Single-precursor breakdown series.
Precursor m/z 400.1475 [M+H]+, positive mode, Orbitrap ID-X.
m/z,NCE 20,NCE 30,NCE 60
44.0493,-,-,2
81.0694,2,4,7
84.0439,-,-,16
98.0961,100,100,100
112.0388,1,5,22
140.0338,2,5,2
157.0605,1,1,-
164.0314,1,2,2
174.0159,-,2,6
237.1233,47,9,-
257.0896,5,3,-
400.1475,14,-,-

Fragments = 237.1233 C12H17N2O3+; 112.0388 C5H6NO2+; 98.0961 C6H12N+; 84.0439 C4H6NO+
Formula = C18H20F3N3O4
Smiles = N1(C(=O)CN2C(=O)CCC2=O)CCC(COc2cccc(C(F)(F)F)n2)CC1
